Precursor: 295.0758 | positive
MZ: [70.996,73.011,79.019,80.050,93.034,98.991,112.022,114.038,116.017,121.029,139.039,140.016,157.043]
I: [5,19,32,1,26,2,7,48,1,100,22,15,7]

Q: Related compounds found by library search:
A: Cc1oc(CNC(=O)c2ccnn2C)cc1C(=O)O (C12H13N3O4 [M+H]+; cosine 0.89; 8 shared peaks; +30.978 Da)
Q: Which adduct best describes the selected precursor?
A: [M+H]+
Q: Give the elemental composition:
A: C13H14N2O4S
Q: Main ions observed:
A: 139.039 C7H7O3+; 121.029 C7H5O2+; 114.038 C5H8NS+; 93.034 C6H5O+; 79.019 C5H3O+
Q: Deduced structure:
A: Cc1nc(C)c(C(=O)NCc2cc(C(=O)O)c(C)o2)s1
Q: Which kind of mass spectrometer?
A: Bruker timsTOF Pro 2
Q: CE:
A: 60 eV
